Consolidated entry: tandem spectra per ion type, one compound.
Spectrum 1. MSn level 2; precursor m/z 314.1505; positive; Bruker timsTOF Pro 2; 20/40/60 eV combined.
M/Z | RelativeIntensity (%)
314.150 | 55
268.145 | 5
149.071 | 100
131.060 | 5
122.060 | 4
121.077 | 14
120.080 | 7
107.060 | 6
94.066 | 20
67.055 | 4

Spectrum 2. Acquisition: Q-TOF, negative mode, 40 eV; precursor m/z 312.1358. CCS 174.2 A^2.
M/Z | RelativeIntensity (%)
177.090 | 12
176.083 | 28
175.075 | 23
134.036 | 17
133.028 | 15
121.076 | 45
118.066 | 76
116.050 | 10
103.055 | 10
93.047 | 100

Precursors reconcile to 313.1432 from 314.1505 as [M+H]+, 313.1431 from 312.1358 as [M-H]-.
Best-fit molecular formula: C17H19N3O3
Which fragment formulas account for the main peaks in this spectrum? from the [M+H]+ precursor, 268.145 C16H18N3O+; 149.071 C8H9N2O+; 121.077 C7H9N2+; 120.080 C8H10N+; 107.060 C6H7N2+
Give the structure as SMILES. c1ccc(CC(NC(=O)c2cncnc2C(C)C)C(=O)O)cc1
State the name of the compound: 3-phenyl-2-{[4-(propan-2-yl)pyrimidin-5-yl]formamido}propanoic acid
